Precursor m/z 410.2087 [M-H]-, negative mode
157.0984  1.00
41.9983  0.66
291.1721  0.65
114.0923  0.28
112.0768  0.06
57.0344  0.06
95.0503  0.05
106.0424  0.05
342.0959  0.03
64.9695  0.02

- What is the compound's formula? C23H29N3O4
- Key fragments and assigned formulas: 291.1721 C16H23N2O3-; 157.0984 C7H13N2O2-; 114.0923 C6H12NO-; 112.0768 C6H10NO-; 106.0424 C7H6O-; 95.0503 C6H7O-; 57.0344 C3H5O-; 41.9983 CNO-
- Any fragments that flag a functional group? 41.9983 = cyanate
- DBE: 11
- SMILES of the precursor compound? c1cc(OC)ccc1CCNC(=O)NC1CCCC(OC(=O)Nc2ccccc2)C1
- MS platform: Orbitrap ID-X, MSn scans merged into one pseudo-MS2
- Collision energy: NCE 15/20/40/60 merged
